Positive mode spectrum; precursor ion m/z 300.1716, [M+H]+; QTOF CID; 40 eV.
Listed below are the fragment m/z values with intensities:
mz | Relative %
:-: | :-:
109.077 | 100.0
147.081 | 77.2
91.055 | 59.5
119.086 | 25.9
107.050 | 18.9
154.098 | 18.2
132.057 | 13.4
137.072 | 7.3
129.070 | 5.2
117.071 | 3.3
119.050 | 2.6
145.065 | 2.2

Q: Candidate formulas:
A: C17H21N3O2 (+3.2 ppm), C9H25N5O4S (+5.3 ppm), C13H27ClFNO3 (-6.8 ppm); 22 CHNOPSFCl formulas within 10 ppm
Q: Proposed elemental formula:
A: C17H21N3O2
Q: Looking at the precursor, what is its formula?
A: C17H22N3O2+
Q: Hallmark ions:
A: 91.055 = benzyl/tropylium
Q: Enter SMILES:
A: CC(C(=O)NC1CCCOc2ccccc21)c1ccnn1C
